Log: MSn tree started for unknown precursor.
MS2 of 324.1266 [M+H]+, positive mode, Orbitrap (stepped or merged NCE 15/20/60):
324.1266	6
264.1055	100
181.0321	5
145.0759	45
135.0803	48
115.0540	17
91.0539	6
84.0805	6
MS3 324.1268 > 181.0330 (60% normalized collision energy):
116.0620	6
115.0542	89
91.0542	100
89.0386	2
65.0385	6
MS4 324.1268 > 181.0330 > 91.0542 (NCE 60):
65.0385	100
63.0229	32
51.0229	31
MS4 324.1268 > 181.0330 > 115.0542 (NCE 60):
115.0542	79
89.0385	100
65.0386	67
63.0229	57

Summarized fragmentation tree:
C16H22NO4S+ -(C7H13NO2)-> C9H9O2S+ -(C2H2O2S)-> C7H7+
C16H22NO4S+ -(C7H13NO2)-> C9H9O2S+ -(H2O2S)-> C9H7+
What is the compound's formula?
C16H21NO4S
Suggested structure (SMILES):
O=C(O)CC1CCCCN1S(=O)(=O)c1ccc2c(c1)CCC2
